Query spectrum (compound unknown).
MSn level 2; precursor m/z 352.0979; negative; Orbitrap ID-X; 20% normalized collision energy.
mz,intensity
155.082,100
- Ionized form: [M+Cl]-
- Neutral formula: C15H16FN5O2
- Annotated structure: OC1(Cn2ccnn2)CCN(c2nc3c(F)cccc3o2)CC1
